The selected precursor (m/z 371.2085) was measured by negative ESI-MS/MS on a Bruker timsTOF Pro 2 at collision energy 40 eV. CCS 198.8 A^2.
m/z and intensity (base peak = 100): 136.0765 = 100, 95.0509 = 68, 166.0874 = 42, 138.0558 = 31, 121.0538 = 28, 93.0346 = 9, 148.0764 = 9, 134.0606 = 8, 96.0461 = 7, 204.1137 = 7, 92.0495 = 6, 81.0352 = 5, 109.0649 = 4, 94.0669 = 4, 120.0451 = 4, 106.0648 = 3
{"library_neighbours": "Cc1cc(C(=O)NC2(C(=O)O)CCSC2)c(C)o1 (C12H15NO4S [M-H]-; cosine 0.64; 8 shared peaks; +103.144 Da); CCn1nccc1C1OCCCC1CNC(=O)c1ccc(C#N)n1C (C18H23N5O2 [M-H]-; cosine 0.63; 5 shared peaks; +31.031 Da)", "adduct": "[M-H]-", "candidate_formulas": "C20H28N4O3 (-1.0 ppm), C15H28F4N4O2 (+2.5 ppm), C11H24F4N10 (+9.7 ppm); 51 CHNOPSFCl formulas within 10 ppm", "formula": "C20H28N4O3", "precursor_ion": "C20H27N4O3-", "fragments": "166.0874 C9H12NO2-, 148.0764 C9H10NO-, 138.0558 C7H8NO2-, 136.0765 C8H10NO-, 134.0606 C8H8NO-, 121.0538 C5H5N4-, 95.0509 C6H7O-, 93.0346 C6H5O-", "smiles": "Cc1ccc(C2COCCN2C(=O)Nc2cn(C)nc2C2CCCCC2)o1"}
